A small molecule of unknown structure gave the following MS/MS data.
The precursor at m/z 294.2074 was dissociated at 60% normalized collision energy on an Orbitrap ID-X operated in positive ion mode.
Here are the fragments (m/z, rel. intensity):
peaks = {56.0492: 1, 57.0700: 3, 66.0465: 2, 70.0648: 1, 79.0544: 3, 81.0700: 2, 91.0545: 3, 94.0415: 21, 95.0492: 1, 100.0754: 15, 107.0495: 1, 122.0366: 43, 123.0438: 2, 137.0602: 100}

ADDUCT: [M+H]+
NEUTRAL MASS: 293.1991
PRECURSOR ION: C17H28NO3+
FORMULA: C17H27NO3
RDBE: 5
CLASS: Methoxyphenols
SMILES: CCCCCCCCC(=O)NCc1ccc(O)c(OC)c1
NAME: Nonivamide
MAIN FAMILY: Solanaceae
